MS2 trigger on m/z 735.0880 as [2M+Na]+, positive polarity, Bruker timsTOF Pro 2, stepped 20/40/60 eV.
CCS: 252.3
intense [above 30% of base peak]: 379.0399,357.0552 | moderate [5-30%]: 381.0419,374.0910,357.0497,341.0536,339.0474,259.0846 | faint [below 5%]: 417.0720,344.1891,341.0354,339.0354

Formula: C14H13FN2O6S
